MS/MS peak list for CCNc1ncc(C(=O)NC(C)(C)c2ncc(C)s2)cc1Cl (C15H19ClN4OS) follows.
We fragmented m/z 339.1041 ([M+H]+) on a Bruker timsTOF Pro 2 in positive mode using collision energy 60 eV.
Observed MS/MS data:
72.985 26
73.011 190
92.038 24
99.996 311
100.023 141
111.995 75
112.022 99
119.062 35
127.006 433
129.022 31
140.054 999
155.001 143
155.037 26
172.027 27
183.033 381
